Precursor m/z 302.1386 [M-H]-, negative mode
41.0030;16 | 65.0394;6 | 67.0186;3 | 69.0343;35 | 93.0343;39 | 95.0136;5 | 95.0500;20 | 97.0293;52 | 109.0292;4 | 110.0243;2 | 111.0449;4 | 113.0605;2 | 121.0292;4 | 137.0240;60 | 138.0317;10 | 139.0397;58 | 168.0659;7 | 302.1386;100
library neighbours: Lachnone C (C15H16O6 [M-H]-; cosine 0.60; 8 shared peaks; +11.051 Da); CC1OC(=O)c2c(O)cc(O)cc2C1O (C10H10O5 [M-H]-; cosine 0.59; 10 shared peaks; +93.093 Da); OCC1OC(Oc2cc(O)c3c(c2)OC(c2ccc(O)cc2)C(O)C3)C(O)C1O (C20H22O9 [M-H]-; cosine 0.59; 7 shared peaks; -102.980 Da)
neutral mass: 303.1471
formula: C17H21NO4
class: Benzenoids > Benzene and substituted derivatives > Phenethylamines
smiles: C(c1ccc(O)cc1)C(C)NCC(O)c1cc(O)cc(O)c1
name: fenoterol
instrument: Orbitrap ID-X, MSn scans merged into one pseudo-MS2
collision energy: merged NCE 20/30/40/60
